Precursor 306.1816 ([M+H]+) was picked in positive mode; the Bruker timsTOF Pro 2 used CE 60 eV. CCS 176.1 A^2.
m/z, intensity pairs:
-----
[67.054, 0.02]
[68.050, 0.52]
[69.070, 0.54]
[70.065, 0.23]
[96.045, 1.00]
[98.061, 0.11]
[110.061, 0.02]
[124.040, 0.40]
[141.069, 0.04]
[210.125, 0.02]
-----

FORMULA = C16H23N3O3
SMILES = o1c(C)nc(C)c1C(=O)NC1CCN(C(=O)C2CCCC2)C1
